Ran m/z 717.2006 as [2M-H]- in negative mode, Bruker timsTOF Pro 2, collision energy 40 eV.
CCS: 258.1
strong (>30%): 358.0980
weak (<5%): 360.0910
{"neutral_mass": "359.1037", "formula": "C18H18ClN3O3"}
